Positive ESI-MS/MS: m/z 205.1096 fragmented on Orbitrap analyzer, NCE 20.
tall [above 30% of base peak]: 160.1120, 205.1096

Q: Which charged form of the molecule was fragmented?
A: [M]+
Q: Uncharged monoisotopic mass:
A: 205.1103
Q: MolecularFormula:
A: C12H15NO2
Q: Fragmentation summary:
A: 160.1120 C11H14N+
Q: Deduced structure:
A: CN1CCCc2cc(CC(=O)O)ccc21
